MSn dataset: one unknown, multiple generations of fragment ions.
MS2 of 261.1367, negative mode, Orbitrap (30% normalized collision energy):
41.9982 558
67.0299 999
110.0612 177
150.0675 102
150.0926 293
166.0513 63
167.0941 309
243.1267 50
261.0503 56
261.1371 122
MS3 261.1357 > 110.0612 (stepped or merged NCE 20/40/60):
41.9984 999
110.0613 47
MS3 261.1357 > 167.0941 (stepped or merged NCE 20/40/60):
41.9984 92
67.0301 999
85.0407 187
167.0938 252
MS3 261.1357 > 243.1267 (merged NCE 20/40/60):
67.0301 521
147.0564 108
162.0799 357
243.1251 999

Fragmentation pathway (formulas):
C13H17N4O2- -(C7H9N3O)-> C6H8NO-
C13H17N4O2- -(C6H6O)-> C7H11N4O-
C13H17N4O2- -(H2O)-> C13H15N4O-
Q: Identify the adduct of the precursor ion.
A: [M-H]-
Q: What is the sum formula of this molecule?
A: C13H18N4O2
Q: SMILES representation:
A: CC(Cn1cccn1)(NC(=O)C1CC=CC1)C(N)=O
